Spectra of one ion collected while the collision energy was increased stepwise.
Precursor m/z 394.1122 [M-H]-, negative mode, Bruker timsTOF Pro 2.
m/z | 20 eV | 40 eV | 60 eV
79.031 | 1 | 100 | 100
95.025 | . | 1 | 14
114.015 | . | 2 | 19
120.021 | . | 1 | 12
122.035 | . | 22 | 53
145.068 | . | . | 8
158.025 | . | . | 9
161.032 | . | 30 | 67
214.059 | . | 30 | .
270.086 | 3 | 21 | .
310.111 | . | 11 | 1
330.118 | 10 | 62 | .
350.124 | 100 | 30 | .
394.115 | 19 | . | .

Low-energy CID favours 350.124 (C16H15F3N5O-), whereas high-energy CID favours 79.031 (C4H3N2-).
Chemical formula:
C17H16F3N5O3
Compound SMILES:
O=C(O)c1cnc(C(=O)NC2CCN(c3ccc(C(F)(F)F)cn3)CC2)cn1
